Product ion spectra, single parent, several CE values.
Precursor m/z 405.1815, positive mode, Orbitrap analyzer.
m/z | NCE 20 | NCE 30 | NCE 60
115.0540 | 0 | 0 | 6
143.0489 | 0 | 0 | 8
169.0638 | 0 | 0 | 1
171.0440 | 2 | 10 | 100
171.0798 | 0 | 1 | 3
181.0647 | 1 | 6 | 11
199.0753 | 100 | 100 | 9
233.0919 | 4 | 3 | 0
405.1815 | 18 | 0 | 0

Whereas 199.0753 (C13H11O2+) is the most intense fragment under gentle conditions, 171.0440 (C11H7O2+) prevails under harsh ones.
{"adduct": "[M+H]+", "formula": "C24H24N2O4", "smiles": "CCOc1ccc2ccccc2c1C(=O)Nc1ccc(N2CCCC2=O)c(OC)c1"}
